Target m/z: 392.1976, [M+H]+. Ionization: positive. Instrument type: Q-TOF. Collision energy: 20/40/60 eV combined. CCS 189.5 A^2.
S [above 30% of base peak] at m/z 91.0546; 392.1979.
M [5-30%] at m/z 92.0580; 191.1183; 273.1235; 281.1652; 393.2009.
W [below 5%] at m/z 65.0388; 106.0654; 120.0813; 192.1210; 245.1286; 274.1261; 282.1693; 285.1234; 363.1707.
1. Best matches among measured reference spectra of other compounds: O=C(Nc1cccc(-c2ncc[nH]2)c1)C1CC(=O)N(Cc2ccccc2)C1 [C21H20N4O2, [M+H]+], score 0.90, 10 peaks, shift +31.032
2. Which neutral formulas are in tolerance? C17H30ClF4NO2 (+0.5 ppm), C12H28ClF2N7O3 (-1.8 ppm), C23H25N3O3 (+1.9 ppm), C17H26N7O2P (+4.5 ppm); 80 CHNOPSFCl formulas within 10 ppm
3. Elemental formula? C23H25N3O3
4. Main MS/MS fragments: 281.1652 C18H21N2O+; 273.1235 C15H17N2O3+; 191.1183 C11H15N2O+; 120.0813 C8H10N+; 91.0546 C7H7+
5. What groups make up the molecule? amide; lactam; benzene ring
6. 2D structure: Cc1cc(NC(=O)C2CC(=O)N(Cc3ccccc3)C2)ccc1N1CCCC1=O
